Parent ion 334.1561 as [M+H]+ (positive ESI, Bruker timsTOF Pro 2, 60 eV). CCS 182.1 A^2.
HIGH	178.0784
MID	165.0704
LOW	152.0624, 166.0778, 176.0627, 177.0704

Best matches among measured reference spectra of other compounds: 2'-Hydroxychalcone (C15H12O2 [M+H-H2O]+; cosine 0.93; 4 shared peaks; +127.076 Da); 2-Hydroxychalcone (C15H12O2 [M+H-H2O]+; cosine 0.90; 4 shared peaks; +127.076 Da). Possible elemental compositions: C12H21ClFN7O (+2.4 ppm), C20H19N3O2 (+3.3 ppm), C9H21F2N5O6 (+8.5 ppm); 47 CHNOPSFCl formulas within 10 ppm. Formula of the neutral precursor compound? C20H19N3O2. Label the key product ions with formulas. 178.0784 C14H10+, 177.0704 C14H9+, 166.0778 C13H10+, 165.0704 C13H9+. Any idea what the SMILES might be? Cc1cc(CNC(=O)N2Cc3ccccc3-c3ccccc3C2)no1.
